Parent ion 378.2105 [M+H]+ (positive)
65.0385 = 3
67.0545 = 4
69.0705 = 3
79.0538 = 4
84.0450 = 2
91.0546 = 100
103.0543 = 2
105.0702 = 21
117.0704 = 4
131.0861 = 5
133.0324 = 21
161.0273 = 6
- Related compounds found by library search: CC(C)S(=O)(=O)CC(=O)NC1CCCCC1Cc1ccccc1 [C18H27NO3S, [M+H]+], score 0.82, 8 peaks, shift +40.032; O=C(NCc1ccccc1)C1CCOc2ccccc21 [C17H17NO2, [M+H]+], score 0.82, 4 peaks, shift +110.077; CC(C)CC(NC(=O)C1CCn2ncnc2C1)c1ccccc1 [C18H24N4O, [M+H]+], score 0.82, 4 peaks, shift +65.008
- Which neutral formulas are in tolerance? C21H31NO3S (+2.0 ppm), C15H32N5O2PS (+4.7 ppm), C13H28ClN9O2 (-5.9 ppm); 42 CHNOPSFCl formulas within 10 ppm
- Top-ranked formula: C21H31NO3S
- Exercise: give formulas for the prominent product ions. 161.0273 C6H9O3S+; 133.0324 C5H9O2S+; 131.0861 C10H11+; 117.0704 C9H9+; 105.0702 C8H9+; 91.0546 C7H7+; 79.0538 C6H7+; 67.0545 C5H7+
- Canonical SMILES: O=C(CC1CCS(=O)(=O)C1)NC(Cc1ccccc1)CC1CCCCC1
- Identify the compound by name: N-(1-cyclohexyl-3-phenylpropan-2-yl)-2-(1,1-dioxo-1lambda6-thiolan-3-yl)acetamide
- Instrument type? Bruker timsTOF Pro 2
- Collision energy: 60 eV
- Collision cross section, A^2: 194.2
